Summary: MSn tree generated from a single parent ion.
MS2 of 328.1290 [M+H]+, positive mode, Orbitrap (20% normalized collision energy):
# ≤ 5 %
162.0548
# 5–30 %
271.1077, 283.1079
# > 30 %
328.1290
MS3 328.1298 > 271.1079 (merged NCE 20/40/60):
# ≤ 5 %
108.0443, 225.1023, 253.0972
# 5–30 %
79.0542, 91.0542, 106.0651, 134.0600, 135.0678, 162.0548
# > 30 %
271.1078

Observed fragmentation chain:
C17H18N3O4+ -(C2H3NO)-> C15H15N2O3+
Question: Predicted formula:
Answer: C17H17N3O4
Question: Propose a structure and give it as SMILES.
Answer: NC(=O)COc1ccc(NC(=O)c2cc(C3CC3)[nH]c(=O)c2)cc1
Question: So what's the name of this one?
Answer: N-[4-(carbamoylmethoxy)phenyl]-6-cyclopropyl-2-oxo-1,2-dihydropyridine-4-carboxamide
